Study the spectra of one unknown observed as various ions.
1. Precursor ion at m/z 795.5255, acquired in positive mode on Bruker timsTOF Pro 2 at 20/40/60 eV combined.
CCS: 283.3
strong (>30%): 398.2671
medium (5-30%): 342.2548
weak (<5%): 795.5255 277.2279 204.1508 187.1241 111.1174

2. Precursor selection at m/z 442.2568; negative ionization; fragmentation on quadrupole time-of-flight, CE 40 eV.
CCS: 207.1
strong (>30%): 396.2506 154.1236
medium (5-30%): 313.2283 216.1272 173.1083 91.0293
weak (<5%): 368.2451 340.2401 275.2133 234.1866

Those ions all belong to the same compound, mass 397.2591 from 795.5255 as [2M+H]+; 397.2586 from 442.2568 as [M+HCOO]-.
FORMULA	C21H31N7O
FRAGMENTS	from the [2M+H]+ precursor, 398.2671 C21H32N7O+; 111.1174 C8H15+
SMILES	CC1(C(=O)NCC23CCCC2CN(c2ccc4nnnn4n2)C3)CCCCCC1
